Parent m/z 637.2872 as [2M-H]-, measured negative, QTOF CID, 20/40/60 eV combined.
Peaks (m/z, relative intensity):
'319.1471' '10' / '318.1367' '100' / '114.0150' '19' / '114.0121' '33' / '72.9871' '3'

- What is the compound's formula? C15H21N5OS
- What's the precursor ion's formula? C30H41N10O2S2-
- What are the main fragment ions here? 114.0121 C3H4N3S-
- Functional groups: tertiary amine; urea; benzene ring
- Assigned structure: Cc1ccc(C(CNC(=O)Nc2nnc(C)s2)N(C)C)cc1
